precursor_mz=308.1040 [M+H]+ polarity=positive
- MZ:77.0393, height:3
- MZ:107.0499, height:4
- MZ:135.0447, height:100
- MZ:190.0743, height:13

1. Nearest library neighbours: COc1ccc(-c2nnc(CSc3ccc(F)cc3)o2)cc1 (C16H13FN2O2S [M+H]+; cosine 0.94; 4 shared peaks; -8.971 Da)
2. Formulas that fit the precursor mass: C10H13N9OS (+1.1 ppm), C17H13N3O3 (+3.4 ppm), C13H19ClFNO4 (-6.3 ppm); 46 CHNOPSFCl formulas within 10 ppm
3. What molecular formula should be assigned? C17H13N3O3
4. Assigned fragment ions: 190.0743 C10H10N2O2+; 107.0499 C7H7O+; 77.0393 C6H5+
5. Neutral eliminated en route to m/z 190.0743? C7H4NO
6. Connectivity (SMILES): O(Cc1nnc(-c2ccc(OC)cc2)o1)c1cccc(C#N)c1
7. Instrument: Bruker timsTOF Pro 2
8. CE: 40 eV
9. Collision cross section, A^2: 175.4
